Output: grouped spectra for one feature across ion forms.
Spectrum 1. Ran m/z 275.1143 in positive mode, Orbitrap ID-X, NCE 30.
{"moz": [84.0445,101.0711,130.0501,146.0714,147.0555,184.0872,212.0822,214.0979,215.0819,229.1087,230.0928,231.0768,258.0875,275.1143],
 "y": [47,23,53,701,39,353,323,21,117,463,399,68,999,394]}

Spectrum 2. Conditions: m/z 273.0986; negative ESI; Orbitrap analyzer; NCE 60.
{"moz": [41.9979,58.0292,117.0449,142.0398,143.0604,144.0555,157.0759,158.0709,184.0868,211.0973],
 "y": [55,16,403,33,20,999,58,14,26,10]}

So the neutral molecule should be 274.1070 from 275.1143 as [M+H]+, 274.1059 from 273.0986 as [M-H]-.
Proposed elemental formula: C13H14N4O3. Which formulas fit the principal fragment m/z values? from the [M+H]+ precursor, 258.0875 C13H12N3O3+; 230.0928 C12H12N3O2+; 229.1087 C12H13N4O+; 184.0872 C11H10N3+; 146.0714 C8H8N3+. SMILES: NC(=O)CCC(Nc1ncnc2ccccc12)C(=O)O.
